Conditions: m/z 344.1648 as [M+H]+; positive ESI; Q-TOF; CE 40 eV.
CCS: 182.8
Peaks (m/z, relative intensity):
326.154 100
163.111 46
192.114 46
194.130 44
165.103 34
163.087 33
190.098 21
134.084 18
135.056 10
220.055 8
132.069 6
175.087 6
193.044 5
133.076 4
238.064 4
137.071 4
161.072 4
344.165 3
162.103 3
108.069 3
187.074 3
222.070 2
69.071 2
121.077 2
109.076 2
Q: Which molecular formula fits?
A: C15H25N3O4S
Q: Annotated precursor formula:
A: C15H26N3O4S+
Q: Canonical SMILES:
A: Cc1nc(C2CCCN(S(=O)(=O)CCC(C)C)C2)[nH]c1C(=O)O
